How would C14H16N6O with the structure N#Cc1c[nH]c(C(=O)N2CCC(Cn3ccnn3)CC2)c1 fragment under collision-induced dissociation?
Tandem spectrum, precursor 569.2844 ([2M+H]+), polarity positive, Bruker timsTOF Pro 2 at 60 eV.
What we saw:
80.051 0.06 C5H6N+ | 96.083 0.05 | 97.039 0.06 | 98.097 1.00 C6H12N+
CCS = 216.3
